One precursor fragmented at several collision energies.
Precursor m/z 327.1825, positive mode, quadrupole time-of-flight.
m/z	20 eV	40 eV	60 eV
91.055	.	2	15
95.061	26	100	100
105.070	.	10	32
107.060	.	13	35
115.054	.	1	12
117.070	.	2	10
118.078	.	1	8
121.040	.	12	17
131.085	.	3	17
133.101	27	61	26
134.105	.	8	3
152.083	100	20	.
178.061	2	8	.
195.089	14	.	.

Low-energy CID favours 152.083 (C7H10N3O+), whereas high-energy CID favours 95.061 (C5H7N2+).
- PRECURSOR_TYPE: [M+H]+
- Predicted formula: C18H22N4O2
- Structural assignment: N(CC(=O)Nc1cccnc1)C(=O)NC(C)c1cc(C)cc(C)c1
- Compound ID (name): 2-({[1-(3,5-dimethylphenyl)ethyl]carbamoyl}amino)-N-(pyridin-3-yl)acetamide
